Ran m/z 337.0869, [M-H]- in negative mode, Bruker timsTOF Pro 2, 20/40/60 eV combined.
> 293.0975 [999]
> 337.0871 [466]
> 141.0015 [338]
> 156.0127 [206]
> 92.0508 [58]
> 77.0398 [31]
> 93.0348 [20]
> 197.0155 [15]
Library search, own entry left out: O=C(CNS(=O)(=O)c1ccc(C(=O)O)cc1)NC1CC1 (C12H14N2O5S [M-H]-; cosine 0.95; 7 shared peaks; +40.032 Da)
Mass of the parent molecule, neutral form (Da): 338.0936
Proposed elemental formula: C15H18N2O5S
Major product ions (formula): 293.0975 C14H17N2O3S-; 156.0127 C6H6NO2S-; 141.0015 C6H5O2S-; 92.0508 C6H6N-; 77.0398 C6H5-
Identify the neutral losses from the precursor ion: CO2 (carbon dioxide) to 293.0975
Predicted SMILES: CC1=CCCN(C(=O)CNS(=O)(=O)c2ccc(C(=O)O)cc2)C1
